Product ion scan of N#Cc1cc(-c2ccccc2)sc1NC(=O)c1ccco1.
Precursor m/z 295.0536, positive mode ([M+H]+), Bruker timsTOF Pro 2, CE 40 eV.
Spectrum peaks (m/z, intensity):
x=95.0132 intensity=1000 ann=C5H3O2+
x=140.0499 intensity=24
x=155.0608 intensity=42
x=199.0330 intensity=49 ann=C11H7N2S+
x=249.0481 intensity=58 ann=C15H9N2S+
x=277.0432 intensity=40 ann=C16H9N2OS+
CCS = 166.6
